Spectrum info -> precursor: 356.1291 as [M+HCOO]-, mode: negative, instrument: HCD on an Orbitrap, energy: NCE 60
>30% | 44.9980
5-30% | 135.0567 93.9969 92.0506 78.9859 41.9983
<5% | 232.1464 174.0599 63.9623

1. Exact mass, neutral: 311.1304
2. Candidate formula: C14H21N3O3S
3. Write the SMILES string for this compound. Cc1ncccc1C(=O)NCC1CCN(S(C)(=O)=O)CC1
